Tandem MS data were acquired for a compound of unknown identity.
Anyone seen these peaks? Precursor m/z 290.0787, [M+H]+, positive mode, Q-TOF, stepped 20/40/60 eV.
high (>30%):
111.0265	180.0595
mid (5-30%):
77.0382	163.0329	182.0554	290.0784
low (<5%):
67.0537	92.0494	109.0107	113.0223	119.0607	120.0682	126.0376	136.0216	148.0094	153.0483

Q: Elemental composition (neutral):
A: C14H15N3S2
Q: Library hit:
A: 5,6-dimethyl-N-[1-(thiophen-2-yl)ethyl]thieno[2,3-d]pyrimidin-4-amine
Q: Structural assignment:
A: Cc1sc2ncnc(NC(C)c3cccs3)c2c1C
